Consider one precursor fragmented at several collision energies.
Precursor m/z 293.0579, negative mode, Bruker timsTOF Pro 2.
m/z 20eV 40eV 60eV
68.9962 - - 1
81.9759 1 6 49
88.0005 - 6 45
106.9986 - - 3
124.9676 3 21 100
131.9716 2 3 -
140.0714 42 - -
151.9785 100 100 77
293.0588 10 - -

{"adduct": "[M-H]-", "formula": "C11H13F3N2O2S", "smiles": "O=C(NCC1(O)CCCC1)c1ncsc1C(F)(F)F"}
